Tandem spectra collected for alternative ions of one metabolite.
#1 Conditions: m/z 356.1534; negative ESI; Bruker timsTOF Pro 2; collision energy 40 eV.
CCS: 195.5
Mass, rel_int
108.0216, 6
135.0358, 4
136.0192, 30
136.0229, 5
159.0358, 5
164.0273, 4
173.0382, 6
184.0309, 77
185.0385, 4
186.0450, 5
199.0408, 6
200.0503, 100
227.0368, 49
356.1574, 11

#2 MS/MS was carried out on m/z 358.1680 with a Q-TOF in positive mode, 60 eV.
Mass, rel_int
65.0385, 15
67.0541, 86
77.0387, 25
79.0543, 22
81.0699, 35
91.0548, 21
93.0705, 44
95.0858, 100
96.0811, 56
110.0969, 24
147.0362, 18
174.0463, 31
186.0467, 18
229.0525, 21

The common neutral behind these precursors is 357.1607 from 356.1534 as [M-H]-; 357.1607 from 358.1680 as [M+H]+.
formula: C18H20FN5O2
smiles: N#Cc1c(F)cccc1-n1ccc(NC(=O)N2CCC(CCO)CC2)n1
name: N-[1-(2-cyano-3-fluorophenyl)-1H-pyrazol-3-yl]-4-(2-hydroxyethyl)piperidine-1-carboxamide
